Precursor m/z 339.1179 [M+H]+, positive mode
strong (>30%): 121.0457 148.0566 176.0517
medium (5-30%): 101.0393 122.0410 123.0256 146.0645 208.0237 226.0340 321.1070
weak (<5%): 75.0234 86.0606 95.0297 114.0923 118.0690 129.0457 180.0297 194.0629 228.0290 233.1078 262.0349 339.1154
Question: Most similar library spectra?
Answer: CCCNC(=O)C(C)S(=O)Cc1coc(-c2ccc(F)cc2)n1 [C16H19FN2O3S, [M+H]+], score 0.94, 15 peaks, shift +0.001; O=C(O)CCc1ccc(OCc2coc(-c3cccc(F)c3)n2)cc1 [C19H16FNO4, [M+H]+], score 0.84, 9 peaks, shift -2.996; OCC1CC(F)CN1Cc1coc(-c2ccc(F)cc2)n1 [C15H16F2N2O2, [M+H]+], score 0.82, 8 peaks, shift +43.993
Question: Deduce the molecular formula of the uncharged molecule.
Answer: C16H19FN2O3S
Question: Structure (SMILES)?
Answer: CCCNC(=O)C(C)S(=O)Cc1coc(-c2cccc(F)c2)n1
Question: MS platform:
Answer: Bruker timsTOF Pro 2
Question: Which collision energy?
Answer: stepped 20/40/60 eV
Question: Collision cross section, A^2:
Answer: 177.0
